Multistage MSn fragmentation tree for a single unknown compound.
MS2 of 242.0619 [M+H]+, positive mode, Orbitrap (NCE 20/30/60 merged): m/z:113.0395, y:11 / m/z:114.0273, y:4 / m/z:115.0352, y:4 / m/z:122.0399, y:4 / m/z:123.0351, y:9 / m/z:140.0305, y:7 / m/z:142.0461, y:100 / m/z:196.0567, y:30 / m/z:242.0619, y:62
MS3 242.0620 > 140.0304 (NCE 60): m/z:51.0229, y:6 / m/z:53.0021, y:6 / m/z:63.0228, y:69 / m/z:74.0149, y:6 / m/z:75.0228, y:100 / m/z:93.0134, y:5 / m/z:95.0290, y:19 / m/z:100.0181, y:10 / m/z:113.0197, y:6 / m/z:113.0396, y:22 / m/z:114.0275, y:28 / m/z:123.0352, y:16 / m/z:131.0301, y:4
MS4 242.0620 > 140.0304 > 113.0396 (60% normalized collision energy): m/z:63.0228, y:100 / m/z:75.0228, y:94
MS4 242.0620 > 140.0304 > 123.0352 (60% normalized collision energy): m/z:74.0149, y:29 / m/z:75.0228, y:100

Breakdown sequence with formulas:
C11H10F2NO3+ -(C4H6O3)-> C7H4F2N+
1. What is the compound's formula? C11H9F2NO3
2. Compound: 1-(2,4-difluorophenyl)-5-oxopyrrolidine-3-carboxylic acid
3. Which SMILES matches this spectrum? O=C(O)C1CC(=O)N(c2ccc(F)cc2F)C1
